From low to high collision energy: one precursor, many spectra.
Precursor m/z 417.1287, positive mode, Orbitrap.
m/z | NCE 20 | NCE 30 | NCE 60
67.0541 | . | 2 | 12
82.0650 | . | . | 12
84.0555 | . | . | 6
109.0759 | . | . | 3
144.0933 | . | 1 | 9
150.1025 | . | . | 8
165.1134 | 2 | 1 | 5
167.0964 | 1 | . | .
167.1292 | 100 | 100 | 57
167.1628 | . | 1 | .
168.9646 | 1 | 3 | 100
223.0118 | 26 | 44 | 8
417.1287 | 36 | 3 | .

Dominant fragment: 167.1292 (C8H15N4+) at low energy, 168.9646 (C7H6Br+) at high energy.
Ionized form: [M+H]+
Peak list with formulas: 223.0118 C11H12Br+, 168.9646 C7H6Br+, 167.1292 C8H15N4+, 82.0650 C5H8N+, 67.0541 C5H7+
What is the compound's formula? C20H25BrN4O
Any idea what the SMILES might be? Cn1cnnc1C1CCN(C(=O)C2(c3cccc(Br)c3)CCCC2)CC1
